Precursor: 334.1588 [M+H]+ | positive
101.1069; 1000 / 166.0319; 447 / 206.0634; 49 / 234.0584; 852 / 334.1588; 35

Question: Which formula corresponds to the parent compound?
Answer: C17H23N3O2S
Question: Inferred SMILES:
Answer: Cc1sc(NC(=O)c2ccco2)c(CN2CCN(C)CC2)c1C
Question: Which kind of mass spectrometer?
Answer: Orbitrap ID-X
Question: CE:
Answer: 20% (normalized)
